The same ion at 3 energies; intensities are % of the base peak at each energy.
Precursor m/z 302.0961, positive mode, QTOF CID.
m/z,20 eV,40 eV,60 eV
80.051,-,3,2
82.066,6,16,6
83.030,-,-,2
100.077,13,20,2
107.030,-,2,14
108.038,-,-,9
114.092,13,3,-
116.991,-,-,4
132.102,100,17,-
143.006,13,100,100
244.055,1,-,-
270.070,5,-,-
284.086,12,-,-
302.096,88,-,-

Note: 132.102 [C6H14NO2+] is the top peak at low CE, replaced by 143.006 [C7H5ClF+] once the energy is high.
Adduct	[M+H]+
Fragments	284.086 C14H16ClFNO2+; 143.006 C7H5ClF+; 132.102 C6H14NO2+; 114.092 C6H12NO+; 107.030 C7H4F+; 100.077 C5H10NO+; 82.066 C5H8N+
Formula	C14H17ClFNO3
Smiles	C1(OC)CC(CO)N(C(=O)Cc2ccc(F)cc2Cl)C1
